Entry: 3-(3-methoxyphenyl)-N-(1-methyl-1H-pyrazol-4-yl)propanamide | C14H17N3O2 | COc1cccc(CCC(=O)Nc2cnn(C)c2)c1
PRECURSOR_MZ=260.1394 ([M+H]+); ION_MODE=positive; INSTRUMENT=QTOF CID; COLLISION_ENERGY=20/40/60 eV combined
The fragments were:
strong, 30-100% at m/z 91.055 [C7H7+]; 98.072 [C4H8N3+]; 121.065 [C8H9O+]; 135.081 [C9H11O+].
medium, 5-30% at m/z 77.039 [C6H5+]; 78.046 [C6H6+]; 79.054 [C6H7+]; 103.054 [C8H7+]; 105.070 [C8H9+]; 120.057 [C6H6N3+]; 163.076 [C10H11O2+]; 260.140 [C14H18N3O2+].
CCS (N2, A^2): 161.5
